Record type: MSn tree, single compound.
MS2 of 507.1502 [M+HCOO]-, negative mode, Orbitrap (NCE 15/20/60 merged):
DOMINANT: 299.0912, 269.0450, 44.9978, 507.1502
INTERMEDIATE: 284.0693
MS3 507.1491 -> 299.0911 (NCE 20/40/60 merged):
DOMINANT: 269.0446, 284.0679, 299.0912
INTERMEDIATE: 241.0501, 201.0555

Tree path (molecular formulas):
C24H27O12- -(C7H12O7)-> C17H15O5-
FORMULA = C23H26O10
CLASS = Furanoisoflavonoids
NP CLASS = Shikimates and Phenylpropanoids / Isoflavonoids / Pterocarpan
SMILES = COc1ccc2c(c1OC)OC1c3ccc(OC4OC(CO)C(O)C(O)C4O)cc3OCC21
NAME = Methylnissolin-3-O-glucoside
REPORTED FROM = Astragalus mongholicus
